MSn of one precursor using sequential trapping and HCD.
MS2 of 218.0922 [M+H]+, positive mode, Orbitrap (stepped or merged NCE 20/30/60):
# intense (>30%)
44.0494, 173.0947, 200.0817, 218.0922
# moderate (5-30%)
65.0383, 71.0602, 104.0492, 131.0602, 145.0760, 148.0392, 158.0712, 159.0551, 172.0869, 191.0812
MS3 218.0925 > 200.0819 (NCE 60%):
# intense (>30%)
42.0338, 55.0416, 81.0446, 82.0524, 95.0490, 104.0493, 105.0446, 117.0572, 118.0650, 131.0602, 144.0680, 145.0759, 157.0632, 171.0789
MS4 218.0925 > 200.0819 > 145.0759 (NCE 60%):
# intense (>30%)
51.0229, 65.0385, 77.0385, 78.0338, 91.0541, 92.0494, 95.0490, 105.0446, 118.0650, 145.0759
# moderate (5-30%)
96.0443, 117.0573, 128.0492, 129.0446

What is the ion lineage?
C11H12N3O2+ -(H2O)-> C11H10N3O+ -(C2HNO)-> C9H9N2+
Formula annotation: C11H11N3O2
Compound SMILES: Cn1cc(Nc2cccc(C(=O)O)c2)cn1
